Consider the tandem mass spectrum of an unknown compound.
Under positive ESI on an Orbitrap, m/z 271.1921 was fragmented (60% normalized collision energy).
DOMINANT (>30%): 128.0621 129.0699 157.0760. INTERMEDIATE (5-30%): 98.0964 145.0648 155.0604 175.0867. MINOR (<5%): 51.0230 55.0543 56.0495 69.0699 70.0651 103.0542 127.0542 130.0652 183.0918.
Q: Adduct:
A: [M+H]+
Q: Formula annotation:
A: C16H22N4
Q: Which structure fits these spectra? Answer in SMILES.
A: CC1CC(N)CCN1Cc1cc(-c2ccccc2)n[nH]1
